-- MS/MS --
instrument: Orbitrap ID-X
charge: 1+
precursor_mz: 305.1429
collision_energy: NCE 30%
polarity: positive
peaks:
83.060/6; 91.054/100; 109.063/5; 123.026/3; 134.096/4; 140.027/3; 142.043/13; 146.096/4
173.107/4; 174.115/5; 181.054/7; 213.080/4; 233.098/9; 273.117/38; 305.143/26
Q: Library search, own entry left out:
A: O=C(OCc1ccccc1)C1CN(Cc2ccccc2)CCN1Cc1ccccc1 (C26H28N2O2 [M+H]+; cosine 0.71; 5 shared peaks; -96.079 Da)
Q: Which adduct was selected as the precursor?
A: [M+H]+
Q: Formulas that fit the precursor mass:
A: C15H20N4OS (-0.5 ppm), C16H26Cl2O (-1.5 ppm), C10H20F4N4S (+3.8 ppm), C12H21FN4O2S (-4.3 ppm); 16 CHNOPSFCl formulas within 5 ppm
Q: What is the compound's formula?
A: C15H20N4OS
Q: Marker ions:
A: 91.054 = benzyl/tropylium
Q: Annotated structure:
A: COCc1nsc(N2CCN(Cc3ccccc3)CC2)n1
Q: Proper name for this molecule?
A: 1-benzyl-4-[3-(methoxymethyl)-1,2,4-thiadiazol-5-yl]piperazine
